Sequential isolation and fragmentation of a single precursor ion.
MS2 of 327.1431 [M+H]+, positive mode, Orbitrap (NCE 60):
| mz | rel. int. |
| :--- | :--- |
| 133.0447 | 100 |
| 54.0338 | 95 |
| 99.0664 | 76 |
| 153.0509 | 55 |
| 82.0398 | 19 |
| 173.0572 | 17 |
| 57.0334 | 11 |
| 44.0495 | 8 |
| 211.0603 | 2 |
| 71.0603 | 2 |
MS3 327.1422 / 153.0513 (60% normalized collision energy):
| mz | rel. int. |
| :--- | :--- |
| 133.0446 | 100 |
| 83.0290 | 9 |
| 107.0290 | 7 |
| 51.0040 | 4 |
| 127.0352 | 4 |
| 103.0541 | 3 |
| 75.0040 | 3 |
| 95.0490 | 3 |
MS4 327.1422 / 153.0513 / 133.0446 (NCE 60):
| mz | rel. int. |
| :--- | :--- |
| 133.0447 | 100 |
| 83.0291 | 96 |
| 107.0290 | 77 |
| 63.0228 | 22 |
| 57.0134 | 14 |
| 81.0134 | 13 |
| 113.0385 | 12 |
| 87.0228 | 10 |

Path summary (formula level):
C15H18F3N4O+, minus C6H11FN4O gives C9H7F2+, minus FH gives C9H6F+
FORMULA: C15H17F3N4O
SMILES: CCC(=O)NCc1cn(C(C)c2ccc(C(F)(F)F)cc2)nn1
